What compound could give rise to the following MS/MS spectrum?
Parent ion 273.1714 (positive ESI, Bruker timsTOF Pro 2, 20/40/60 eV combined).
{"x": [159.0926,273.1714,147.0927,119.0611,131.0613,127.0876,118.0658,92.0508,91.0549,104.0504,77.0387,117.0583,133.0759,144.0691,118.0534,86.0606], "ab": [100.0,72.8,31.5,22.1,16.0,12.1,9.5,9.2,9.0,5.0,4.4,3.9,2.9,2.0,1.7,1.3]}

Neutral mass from [M+H]+: 273.1714 - 1.0073 = 272.1641 Da.
Got 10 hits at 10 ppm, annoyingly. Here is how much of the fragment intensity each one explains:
C15H20N4O +1.5 ppm, 95%
C12H21FN4O2 -2.7 ppm, 17%
C13H25N2O2P -4.6 ppm, 17%
C8H17FN10 +7.2 ppm, 82%
Checked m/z 127.0876 again - fits C6H11N2O+ under C15H20N4O, nothing fits under C8H17FN10.
Of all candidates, C15H20N4O explains the product ions best (+1.5 ppm, RDBE 8).
Fragment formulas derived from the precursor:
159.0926 C10H11N2+, loss of C5H10N2O
147.0927 C9H11N2+, loss of C6H10N2O
131.0613 C8H7N2+, loss of C7H14N2O
127.0876 C6H11N2O+, loss of C9H10N2
119.0611 C7H7N2+, loss of C8H14N2O
77.0387 C6H5+, loss of C9H16N4O; phenyl
It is N-{1-[(1-ethyl-1H-1,3-benzodiazol-2-yl)methyl]azetidin-3-yl}acetamide, C15H20N4O; SMILES string C(C)n1c(CN2CC(NC(C)=O)C2)nc2ccccc21.
